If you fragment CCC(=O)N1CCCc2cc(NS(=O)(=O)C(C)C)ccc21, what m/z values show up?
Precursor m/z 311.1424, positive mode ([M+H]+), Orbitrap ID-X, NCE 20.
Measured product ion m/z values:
# large, above 30% of base peak
311.142	147.092
# medium, 5-30%
203.118
# small, below 5%
205.134	204.126
